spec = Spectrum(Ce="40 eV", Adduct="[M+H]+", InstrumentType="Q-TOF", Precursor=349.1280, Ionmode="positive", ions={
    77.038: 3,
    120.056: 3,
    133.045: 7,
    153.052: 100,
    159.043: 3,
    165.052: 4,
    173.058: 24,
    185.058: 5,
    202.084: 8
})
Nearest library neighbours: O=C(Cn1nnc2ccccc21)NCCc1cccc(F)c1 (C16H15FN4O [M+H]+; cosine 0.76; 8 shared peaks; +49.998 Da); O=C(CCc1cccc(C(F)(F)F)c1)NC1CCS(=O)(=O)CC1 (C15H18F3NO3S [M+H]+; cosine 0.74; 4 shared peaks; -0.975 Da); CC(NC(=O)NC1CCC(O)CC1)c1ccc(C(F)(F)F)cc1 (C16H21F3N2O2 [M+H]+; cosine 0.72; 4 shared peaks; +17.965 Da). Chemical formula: C17H15F3N4O. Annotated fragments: 202.084 C10H11F3N+; 173.058 C9H8F3+; 159.043 C8H6F3+; 133.045 C9H6F+; 120.056 C6H6N3+. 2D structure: O=C(Cn1nnc2ccccc21)NCCc1ccc(C(F)(F)F)cc1.
